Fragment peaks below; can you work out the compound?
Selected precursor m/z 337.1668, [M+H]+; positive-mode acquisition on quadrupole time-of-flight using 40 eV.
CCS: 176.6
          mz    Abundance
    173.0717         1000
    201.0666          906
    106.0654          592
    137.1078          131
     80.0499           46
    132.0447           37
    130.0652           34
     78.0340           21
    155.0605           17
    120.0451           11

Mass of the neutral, [M+H]+ basis: 337.1668 - 1.0073 = 336.1595 Da
Exam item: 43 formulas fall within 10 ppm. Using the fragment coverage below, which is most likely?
C16H21FN4O3 -0.7 ppm, 100%
C19H20N4O2 +2.7 ppm, 100%
C14H21ClN8 +5.2 ppm, 100%
C19H20N4O2 and C14H21ClN8 tie on the fragments. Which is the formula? C19H20N4O2 (+2.7 ppm, RDBE 12).
Breaking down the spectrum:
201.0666 C11H9N2O2+, loss of C8H12N2
173.0717 C10H9N2O+, loss of C9H12N2O
137.1078 C8H13N2+, loss of C11H8N2O2
132.0447 C8H6NO+, loss of C11H15N3O
106.0654 C7H8N+, loss of C12H13N3O2
80.0499 C5H6N+, loss of C14H15N3O2
The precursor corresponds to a C19H20N4O2 species with structure CC(c1ccccn1)N(C)C(=O)CCc1nc2ccccc2c(=O)[nH]1.
Why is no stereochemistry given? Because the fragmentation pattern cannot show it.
